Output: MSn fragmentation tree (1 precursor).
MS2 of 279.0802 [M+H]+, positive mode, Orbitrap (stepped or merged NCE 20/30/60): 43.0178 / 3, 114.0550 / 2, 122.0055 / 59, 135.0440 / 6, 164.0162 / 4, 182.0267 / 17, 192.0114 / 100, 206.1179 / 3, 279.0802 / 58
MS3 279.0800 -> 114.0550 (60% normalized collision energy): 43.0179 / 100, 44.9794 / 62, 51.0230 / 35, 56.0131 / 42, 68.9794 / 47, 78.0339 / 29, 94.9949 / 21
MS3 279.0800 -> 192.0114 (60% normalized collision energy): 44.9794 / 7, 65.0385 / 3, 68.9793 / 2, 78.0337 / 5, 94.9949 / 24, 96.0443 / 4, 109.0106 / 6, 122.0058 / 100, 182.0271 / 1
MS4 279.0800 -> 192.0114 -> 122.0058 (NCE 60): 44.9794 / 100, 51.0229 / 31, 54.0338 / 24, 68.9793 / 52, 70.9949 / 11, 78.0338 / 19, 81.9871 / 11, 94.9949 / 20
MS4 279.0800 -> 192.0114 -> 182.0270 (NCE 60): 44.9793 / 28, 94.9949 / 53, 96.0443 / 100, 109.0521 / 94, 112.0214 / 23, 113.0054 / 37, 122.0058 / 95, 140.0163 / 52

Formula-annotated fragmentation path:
C13H15N2O3S+ -(C8H7NOS)-> C5H8NO2+
C13H15N2O3S+ -(C4H9NO)-> C9H6NO2S+ -(C3H2O2)-> C6H4NS+
What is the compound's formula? C13H14N2O3S. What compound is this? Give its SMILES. CC1(O)CN(C(=O)c2ccc3c(c2)NC(=O)CS3)C1.
